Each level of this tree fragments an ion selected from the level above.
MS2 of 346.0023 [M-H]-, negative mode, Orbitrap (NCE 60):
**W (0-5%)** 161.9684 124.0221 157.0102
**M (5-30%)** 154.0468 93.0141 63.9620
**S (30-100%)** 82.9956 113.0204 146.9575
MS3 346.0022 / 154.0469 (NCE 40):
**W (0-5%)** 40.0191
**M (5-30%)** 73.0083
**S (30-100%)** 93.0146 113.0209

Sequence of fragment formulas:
C13H10F2NO4S2-, minus C5H4O4S2 gives C8H6F2N-
{"formula": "C13H11F2NO4S2", "smiles": "CC(NS(=O)(=O)c1ccsc1C(=O)O)c1ccc(F)c(F)c1"}
